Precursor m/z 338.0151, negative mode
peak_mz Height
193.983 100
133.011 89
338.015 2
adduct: [M-H]-
neutral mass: 339.0233
formula: C17H10ClN3OS
smiles: c1cc(NC(=O)c2sc(Cl)nc2-c2ccccc2)ccc1C#N
instrument: Orbitrap ID-X
collision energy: 30% (normalized)
